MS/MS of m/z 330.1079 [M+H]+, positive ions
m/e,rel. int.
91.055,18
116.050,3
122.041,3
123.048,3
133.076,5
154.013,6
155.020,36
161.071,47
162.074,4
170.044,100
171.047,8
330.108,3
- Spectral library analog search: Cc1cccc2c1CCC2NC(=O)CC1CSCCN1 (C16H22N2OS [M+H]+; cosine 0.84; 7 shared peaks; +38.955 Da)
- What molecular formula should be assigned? C17H16FN3OS
- State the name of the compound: N-[(5-benzyl-1,3,4-oxadiazol-2-yl)methyl]-3-fluoro-4-(methylsulfanyl)aniline
- What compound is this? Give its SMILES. CSc1ccc(NCc2nnc(Cc3ccccc3)o2)cc1F
- Instrument: Bruker timsTOF Pro 2
- Which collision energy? 20/40/60 eV combined
- Collision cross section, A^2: 179.6
